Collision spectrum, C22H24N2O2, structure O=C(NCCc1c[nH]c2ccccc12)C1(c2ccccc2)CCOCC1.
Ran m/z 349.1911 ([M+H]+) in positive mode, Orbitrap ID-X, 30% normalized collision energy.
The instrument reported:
mz = np.array([161.0961,144.0808,143.0856,117.0699,91.0543,131.0856,349.1909,105.0699,83.0491])
intensity = np.array([100,44,15,8,7,5,4,3,2])
ann = ["C11H13O+","C10H10N+","C11H11+","C9H9+","C7H7+","C10H11+","C22H25N2O2+","C8H9+","C5H7O+"]
